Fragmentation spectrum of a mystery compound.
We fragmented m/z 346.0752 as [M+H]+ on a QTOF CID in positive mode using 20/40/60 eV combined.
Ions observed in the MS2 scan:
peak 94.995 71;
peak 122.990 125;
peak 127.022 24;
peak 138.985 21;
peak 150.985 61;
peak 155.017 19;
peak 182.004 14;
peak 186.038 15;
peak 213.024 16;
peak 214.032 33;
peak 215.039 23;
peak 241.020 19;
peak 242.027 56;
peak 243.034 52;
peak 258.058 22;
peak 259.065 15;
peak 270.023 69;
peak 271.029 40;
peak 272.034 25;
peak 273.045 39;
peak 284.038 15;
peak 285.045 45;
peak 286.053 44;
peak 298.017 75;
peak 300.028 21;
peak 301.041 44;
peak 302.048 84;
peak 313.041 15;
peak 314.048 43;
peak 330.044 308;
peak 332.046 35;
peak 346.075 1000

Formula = C17H15NO5S
Smiles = COC(=O)c1coc(-c2csc(-c3ccc(OC)c(OC)c3)n2)c1
